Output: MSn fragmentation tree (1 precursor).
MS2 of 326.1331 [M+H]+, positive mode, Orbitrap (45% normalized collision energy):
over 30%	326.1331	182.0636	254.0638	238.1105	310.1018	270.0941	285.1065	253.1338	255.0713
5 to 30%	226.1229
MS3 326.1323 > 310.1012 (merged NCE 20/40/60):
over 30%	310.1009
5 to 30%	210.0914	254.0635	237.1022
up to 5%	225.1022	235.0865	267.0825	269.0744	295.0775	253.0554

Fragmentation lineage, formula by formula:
C18H20N3OS+ -(CH4)-> C17H16N3OS+
From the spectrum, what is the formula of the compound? C18H19N3OS
Report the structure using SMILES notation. N(C)c1nc(-c2ccccc2)c(-c2ncc(C)c(OC)c2C)s1
Identity: N-[5-(4-methoxy-3,5-dimethyl-2-pyridinyl)-4-phenyl-1,3-thiazol-2-yl]-N-methylamine
